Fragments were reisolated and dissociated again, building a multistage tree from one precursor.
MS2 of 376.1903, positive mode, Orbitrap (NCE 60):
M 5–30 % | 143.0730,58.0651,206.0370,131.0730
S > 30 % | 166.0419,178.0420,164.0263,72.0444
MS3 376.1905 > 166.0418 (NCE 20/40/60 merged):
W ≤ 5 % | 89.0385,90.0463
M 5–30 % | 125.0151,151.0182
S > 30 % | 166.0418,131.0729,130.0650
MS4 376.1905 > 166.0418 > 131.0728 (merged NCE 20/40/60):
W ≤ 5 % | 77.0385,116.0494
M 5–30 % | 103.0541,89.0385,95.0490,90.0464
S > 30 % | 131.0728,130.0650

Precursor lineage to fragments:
C19H27ClN5O+ -(C10H18N4O)-> C9H9ClN+ -(Cl)-> C9H9N+
ADDUCT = [M+H]+
FORMULA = C19H26ClN5O
SMILES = c1c(Cl)ccc2c1C(CC(=O)N(C)C)CN2Cc1ncnn1CC(C)C
